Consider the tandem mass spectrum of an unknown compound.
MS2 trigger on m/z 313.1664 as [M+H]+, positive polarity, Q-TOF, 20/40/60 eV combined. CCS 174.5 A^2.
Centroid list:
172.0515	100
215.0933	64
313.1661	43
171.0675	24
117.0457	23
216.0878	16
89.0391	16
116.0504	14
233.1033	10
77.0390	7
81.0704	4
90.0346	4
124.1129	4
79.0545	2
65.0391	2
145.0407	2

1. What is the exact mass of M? 312.1586
2. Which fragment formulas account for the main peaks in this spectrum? 215.0933 C11H11N4O+; 172.0515 C9H6N3O+; 171.0675 C9H7N4+
3. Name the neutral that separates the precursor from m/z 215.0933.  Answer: C6H10O
4. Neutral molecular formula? C17H20N4O2
5. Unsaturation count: 10
6. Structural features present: amide; benzene ring; morpholine
7. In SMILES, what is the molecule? O=C(c1cnn(-c2ccccc2)n1)N1CCOC2CCCCC21
8. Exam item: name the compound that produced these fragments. 4-(2-phenyl-2H-1,2,3-triazole-4-carbonyl)-octahydro-2H-1,4-benzoxazine
